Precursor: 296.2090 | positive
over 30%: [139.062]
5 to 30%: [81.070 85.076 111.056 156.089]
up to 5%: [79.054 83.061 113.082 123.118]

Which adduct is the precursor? [M+H]+
Formulas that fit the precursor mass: C12H30N3O3P (-2.6 ppm), C14H25N5O2 (+3.0 ppm), C13H30ClN3O2 (-3.2 ppm), C9H26ClN9 (+5.9 ppm), C9H23F2N9 (-9.2 ppm); 8 CHNOPSFCl formulas within 10 ppm
Formula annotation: C14H25N5O2
Precursor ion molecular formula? C14H26N5O2+
Which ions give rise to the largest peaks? 156.089 C5H10N5O+, 139.062 C5H7N4O+, 111.056 C5H7N2O+, 85.076 C4H9N2+, 81.070 C6H9+
Substructure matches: alcohol, urea
Structure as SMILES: Cc1c(NC(=O)NC(C)(CO)C2CCCCC2)nnn1C
Q: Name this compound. 1-(2-cyclohexyl-1-hydroxypropan-2-yl)-3-(1,5-dimethyl-1H-1,2,3-triazol-4-yl)urea
Instrument: Bruker timsTOF Pro 2
Which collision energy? 40 eV
Collision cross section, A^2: 172.3
